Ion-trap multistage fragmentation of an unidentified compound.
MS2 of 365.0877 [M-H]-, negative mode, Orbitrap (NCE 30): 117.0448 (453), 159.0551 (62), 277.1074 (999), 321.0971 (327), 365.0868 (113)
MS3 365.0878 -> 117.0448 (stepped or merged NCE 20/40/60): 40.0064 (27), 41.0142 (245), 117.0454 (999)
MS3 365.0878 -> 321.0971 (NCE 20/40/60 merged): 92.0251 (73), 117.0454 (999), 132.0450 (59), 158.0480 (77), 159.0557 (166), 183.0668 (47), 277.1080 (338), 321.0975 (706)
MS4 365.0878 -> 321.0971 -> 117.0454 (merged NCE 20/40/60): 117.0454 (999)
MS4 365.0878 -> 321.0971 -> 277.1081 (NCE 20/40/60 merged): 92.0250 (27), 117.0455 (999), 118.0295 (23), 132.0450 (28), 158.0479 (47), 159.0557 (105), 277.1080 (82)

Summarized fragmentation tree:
C18H13N4O5- -(CO2)-> C17H13N4O3- -(CO2)-> C16H13N4O-
Q: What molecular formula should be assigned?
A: C18H14N4O5
Q: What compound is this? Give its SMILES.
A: O=C(O)c1cccc(Nc2nccc(Nc3ccc(O)c(C(=O)O)c3)n2)c1
